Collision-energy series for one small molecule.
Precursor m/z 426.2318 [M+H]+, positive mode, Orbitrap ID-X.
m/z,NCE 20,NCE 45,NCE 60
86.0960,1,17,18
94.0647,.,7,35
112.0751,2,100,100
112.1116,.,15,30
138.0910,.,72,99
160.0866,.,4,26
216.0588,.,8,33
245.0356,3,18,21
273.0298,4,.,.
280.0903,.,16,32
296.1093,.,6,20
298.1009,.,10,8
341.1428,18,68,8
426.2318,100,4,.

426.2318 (C23H32N5OS+) rules the low-energy spectrum, and 112.0751 (C6H10NO+) rules the high-energy one.
Q: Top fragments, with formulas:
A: 341.1428 C18H21N4OS+; 298.1009 C16H16N3OS+; 280.0903 C16H14N3S+; 216.0588 C11H10N3S+; 160.0866 C9H10N3+; 138.0910 C8H12NO+; 112.1116 C7H14N+; 112.0751 C6H10NO+
Q: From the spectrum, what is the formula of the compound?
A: C23H31N5OS
Q: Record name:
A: 1-[3-(PHENYLSULFANYL)PYRAZIN-2-YL]-N-[2-(PIPERIDIN-1-YL)ETHYL]PIPERIDINE-4-CARBOXAMIDE
Q: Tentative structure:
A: O=C(NCCN1CCCCC1)C1CCN(c2nccnc2Sc2ccccc2)CC1
